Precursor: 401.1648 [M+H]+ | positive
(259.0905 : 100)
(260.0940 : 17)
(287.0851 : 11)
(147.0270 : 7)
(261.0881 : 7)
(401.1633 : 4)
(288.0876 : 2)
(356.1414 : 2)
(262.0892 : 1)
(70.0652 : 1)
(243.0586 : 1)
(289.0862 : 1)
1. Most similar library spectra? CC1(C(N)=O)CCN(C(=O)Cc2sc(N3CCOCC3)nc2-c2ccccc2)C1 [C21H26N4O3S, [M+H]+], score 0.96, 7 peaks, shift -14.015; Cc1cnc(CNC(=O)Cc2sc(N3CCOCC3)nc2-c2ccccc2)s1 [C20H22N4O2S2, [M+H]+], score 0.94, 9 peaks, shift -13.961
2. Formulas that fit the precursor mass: C20H24N4O3S (+1.5 ppm), C18H23F3N4OS (+7.6 ppm), C14H29FN4O4S2 (-9.8 ppm); 131 CHNOPSFCl formulas within 10 ppm
3. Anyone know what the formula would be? C20H24N4O3S
4. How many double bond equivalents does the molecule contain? 11
5. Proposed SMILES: NC(=O)C1CCCN1C(=O)Cc1sc(N2CCOCC2)nc1-c1ccccc1
6. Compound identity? (2S)-1-{2-[2-(morpholin-4-yl)-4-phenyl-1,3-thiazol-5-yl]acetyl}pyrrolidine-2-carboxamide
7. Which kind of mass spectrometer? Bruker timsTOF Pro 2
8. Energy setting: 40 eV
9. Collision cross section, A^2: 200.1
